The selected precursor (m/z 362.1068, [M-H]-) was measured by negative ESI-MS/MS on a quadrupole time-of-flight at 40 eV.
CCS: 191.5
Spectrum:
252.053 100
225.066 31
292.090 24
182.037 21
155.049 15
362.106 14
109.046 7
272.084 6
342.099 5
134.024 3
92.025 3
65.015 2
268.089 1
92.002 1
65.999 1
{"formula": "C19H14FN5O2", "groups": "amide; benzene ring; pyrazole; pyrimidine; aryl fluoride", "smiles": "O=C(Cc1ccccc1F)Nc1ccc(-n2ncc3c(=O)[nH]cnc32)cc1"}
